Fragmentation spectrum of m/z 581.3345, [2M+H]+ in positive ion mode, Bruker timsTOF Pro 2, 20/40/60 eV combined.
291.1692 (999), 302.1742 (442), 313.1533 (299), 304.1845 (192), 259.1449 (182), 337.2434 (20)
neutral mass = 290.1630
formula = C16H22N2O3
smiles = COC(=O)C(C)(C)CNC(=O)NC1Cc2ccccc2C1
name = methyl 3-{[(2,3-dihydro-1H-inden-2-yl)carbamoyl]amino}-2,2-dimethylpropanoate
